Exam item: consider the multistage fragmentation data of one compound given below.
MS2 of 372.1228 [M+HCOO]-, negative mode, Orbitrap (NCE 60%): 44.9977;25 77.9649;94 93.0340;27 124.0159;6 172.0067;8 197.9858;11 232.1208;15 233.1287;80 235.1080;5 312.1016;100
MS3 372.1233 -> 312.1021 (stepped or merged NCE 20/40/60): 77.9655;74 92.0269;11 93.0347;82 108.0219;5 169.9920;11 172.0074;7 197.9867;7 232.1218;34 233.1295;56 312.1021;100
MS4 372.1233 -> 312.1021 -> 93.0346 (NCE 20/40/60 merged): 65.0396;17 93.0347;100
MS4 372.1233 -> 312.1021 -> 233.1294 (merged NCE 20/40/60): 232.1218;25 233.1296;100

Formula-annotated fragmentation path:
C15H22N3O6S- -(C2H4O2)-> C13H18N3O4S- -(C7H13N3O3S)-> C6H5O-
C15H22N3O6S- -(C2H4O2)-> C13H18N3O4S- -(HNO2S)-> C13H17N2O2-
1. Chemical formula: C14H21N3O4S
2. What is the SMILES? COc1ccc(S(N)(=O)=O)cc1C(=O)NC1CCN(C)CC1
3. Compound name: 5-(aminosulfonyl)-2-methoxy-N-(1-methyl-4-piperidinyl)benzamide
